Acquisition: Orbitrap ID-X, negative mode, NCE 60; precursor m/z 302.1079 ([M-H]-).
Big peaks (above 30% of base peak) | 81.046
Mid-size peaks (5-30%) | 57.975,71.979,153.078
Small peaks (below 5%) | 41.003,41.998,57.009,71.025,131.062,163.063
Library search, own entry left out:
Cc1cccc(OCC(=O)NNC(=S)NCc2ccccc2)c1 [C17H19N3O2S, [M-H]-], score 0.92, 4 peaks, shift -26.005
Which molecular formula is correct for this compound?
C14H17N5OS
The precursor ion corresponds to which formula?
C14H16N5OS-
Putative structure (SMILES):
Cc1ccn(CC(=O)NNC(=S)NCc2ccccc2)n1
